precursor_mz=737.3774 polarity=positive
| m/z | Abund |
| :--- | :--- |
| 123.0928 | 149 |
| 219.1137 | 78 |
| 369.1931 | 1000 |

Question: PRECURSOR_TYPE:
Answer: [2M+H]+
Question: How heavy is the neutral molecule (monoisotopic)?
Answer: 368.1848
Question: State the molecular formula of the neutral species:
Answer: C20H24N4O3
Question: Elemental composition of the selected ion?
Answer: C40H49N8O6+
Question: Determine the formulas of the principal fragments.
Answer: 369.1931 C20H25N4O3+; 219.1137 C12H15N2O2+; 123.0928 C7H11N2+
Question: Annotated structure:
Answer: Cc1n[nH]c(C)c1C(C)C(=O)N1CCc2c(cccc2N2CCOC2=O)C1
Question: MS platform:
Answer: Bruker timsTOF Pro 2
Question: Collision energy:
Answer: stepped 20/40/60 eV
Question: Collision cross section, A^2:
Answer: 266.7
